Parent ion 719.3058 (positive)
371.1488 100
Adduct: [2M+Na]+
Neutral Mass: 348.1586
Formula: C20H20N4O2
Instrument: Bruker timsTOF Pro 2
Collision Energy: 40 eV
Ccs: 268.6
